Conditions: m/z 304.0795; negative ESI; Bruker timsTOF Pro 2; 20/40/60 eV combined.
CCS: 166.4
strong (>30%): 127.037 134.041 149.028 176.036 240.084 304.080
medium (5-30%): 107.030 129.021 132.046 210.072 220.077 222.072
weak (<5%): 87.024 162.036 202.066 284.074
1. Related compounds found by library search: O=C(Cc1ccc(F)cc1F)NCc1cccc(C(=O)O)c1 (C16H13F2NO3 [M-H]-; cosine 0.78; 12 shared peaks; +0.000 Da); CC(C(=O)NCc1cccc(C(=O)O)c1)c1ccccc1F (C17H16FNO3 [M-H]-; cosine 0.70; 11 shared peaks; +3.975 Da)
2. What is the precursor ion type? [M-H]-
3. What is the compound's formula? C16H13F2NO3
4. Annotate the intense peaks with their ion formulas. 222.072 C15H9FN-; 210.072 C14H9FN-; 176.036 C9H6NO3-; 149.028 C8H4FNO-; 134.041 C8H5FN-; 132.046 C8H6NO-; 127.037 C7H5F2-; 107.030 C7H4F-
5. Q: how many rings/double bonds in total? 10
6. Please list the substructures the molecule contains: carboxylic acid; amide; benzene ring; aryl fluoride
7. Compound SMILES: O=C(Cc1cc(F)ccc1F)NCc1cccc(C(=O)O)c1
8. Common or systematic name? 3-{[2-(2,5-difluorophenyl)acetamido]methyl}benzoic acid
